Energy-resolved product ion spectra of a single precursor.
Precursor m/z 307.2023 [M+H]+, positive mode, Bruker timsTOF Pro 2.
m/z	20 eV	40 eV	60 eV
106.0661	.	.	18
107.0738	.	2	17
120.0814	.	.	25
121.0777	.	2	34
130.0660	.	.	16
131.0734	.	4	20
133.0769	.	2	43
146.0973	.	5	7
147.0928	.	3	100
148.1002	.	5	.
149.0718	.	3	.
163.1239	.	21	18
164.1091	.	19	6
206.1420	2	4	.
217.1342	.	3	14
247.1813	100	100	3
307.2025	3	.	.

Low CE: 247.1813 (C15H23N2O+) most intense. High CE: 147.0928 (C9H11N2+) most intense.
Formula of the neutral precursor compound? C17H26N2O3
Any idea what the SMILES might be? C(C)(C)(C)C(=O)Nc1cc(NC(CC)C(=O)OC)ccc1C
